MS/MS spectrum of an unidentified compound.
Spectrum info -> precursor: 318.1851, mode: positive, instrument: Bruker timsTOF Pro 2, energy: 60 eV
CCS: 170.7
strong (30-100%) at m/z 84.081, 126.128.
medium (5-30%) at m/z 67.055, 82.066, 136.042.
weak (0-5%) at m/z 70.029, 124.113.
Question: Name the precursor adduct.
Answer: [M+H]+
Question: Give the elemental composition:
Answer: C14H27N3O3S
Question: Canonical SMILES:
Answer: CC(C)N1CCC(N(C)C(=O)N2CCS(=O)(=O)CC2)CC1
